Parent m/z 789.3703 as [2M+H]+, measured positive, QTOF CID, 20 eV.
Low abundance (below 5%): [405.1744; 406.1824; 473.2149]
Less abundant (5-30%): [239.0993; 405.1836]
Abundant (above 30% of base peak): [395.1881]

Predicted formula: C22H23FN4O2. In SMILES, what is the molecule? O=C(NCc1cn(-c2ccccc2)nc1-c1ccc(F)cc1)NC1CCCOC1.
